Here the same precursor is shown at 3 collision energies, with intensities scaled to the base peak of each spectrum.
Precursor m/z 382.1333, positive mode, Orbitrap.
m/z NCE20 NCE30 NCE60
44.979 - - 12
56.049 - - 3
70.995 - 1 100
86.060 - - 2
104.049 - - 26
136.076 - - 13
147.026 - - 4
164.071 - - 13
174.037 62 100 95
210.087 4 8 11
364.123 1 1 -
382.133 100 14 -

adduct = [M+H]+
formula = C19H19N5O2S
smiles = O=C(NCc1csc(-c2ccccc2)n1)c1ccc(N2CCOCC2)nn1
